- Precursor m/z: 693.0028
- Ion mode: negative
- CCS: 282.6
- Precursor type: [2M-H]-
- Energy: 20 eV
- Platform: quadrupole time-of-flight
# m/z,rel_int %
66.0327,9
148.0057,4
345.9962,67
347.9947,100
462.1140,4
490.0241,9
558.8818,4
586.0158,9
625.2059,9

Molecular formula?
C13H14ClNO4S2
Write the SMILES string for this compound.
CCCC(NS(=O)(=O)c1sc2ccccc2c1Cl)C(=O)O
What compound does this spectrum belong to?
2-(3-chloro-1-benzothiophene-2-sulfonamido)pentanoic acid
